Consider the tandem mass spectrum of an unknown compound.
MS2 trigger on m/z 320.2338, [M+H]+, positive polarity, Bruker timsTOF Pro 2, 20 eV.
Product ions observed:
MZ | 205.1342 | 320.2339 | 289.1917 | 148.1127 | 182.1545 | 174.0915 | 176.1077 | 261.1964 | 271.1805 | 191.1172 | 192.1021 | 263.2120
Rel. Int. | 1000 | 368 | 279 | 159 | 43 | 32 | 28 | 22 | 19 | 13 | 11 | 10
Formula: C18H29N3O2
Smiles: CNC(=O)c1ccc(C2CCCCN2CC2CCCCO2)n1C
